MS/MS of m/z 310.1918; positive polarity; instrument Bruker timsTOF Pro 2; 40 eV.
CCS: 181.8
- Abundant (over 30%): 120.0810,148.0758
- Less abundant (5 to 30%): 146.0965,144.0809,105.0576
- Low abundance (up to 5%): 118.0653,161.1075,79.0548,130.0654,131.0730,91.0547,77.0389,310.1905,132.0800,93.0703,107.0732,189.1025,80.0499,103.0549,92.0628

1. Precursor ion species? [M+H]+
2. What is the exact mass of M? 309.1841
3. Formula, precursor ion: C19H24N3O+
4. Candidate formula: C19H23N3O
5. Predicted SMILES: CN(C)c1cccc(C(=O)N2CCC(c3ccncc3)CC2)c1
